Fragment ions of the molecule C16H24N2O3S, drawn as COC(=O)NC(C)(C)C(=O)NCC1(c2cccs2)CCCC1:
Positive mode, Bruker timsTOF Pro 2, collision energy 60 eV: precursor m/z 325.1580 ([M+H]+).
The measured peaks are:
             M/Z    Rel. Int. (%)       Annotation
          70.065                7           C4H8N+
          72.081               40          C4H10N+
          73.065               13           C4H9O+
          79.054                3            C6H7+
          81.070                6            C6H9+
          84.044               16          C4H6NO+
          97.011              100           C5H5S+
          99.007                5
         116.071               26        C5H10NO2+
         123.026                3           C7H7S+
Collision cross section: 174.2
